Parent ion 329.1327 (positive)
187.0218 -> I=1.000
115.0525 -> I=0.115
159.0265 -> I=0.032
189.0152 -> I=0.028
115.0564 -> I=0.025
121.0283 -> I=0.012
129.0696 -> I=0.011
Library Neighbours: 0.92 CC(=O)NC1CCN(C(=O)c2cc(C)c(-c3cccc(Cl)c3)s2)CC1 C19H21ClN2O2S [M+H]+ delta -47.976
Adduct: [M+H]+
Candidate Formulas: C10H22ClFN6OS (+1.8 ppm), C18H20N2O2S (+2.7 ppm), C8H21FN8OS2 (-2.9 ppm), C10H19ClF2N6O2 (+8.6 ppm); 62 CHNOPSFCl formulas within 10 ppm
Formula: C18H20N2O2S
Fragments: 187.0218 C11H7OS+, 159.0265 C10H7S+
Groups: amide, benzene ring, thiophene
Smiles: NC(=O)CN(C(=O)c1cc(-c2ccccc2)cs1)C1CCCC1
Instrument: Bruker timsTOF Pro 2
Collision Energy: 40 eV
Ccs: 181.3
